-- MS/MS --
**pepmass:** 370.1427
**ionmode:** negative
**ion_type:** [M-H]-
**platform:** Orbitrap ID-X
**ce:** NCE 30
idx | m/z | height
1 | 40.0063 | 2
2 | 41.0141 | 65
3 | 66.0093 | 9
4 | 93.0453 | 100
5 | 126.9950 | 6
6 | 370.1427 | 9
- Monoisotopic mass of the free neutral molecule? 371.1513
- Predicted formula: C19H22ClN5O
- Which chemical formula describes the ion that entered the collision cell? C19H21ClN5O-
- Give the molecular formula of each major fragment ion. 126.9950 C6H4ClO-, 93.0453 C5H5N2-, 66.0093 C2N3-, 41.0141 CHN2-
- Which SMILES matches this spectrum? N#CNC(=NCCCCCCOc1ccc(Cl)cc1)Nc1ccncc1
- State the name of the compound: 1-[6-(4-chlorophenoxy)hexyl]-2-cyano-3-pyridin-4-ylguanidine
